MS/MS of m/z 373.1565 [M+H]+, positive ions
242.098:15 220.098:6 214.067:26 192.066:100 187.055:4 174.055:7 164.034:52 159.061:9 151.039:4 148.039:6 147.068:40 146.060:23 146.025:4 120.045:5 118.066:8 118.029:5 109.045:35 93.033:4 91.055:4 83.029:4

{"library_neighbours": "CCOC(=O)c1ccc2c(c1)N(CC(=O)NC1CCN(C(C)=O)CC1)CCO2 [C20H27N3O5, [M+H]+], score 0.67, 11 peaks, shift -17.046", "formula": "C20H21FN2O4", "fragments": "192.066 C10H10NO3+; 174.055 C10H8NO2+; 151.039 C8H7O3+; 148.039 C8H6NO2+; 147.068 C9H9NO+; 146.060 C9H8NO+; 118.066 C8H8N+; 109.045 C7H6F+", "diagnostic_ions": "109.045 = fluorobenzyl", "smiles": "CCOC(=O)c1ccc2c(c1)N(CC(=O)NCc1ccc(F)cc1)CCO2", "instrument": "Bruker timsTOF Pro 2", "collision_energy": "60 eV", "ccs": "258.2"}
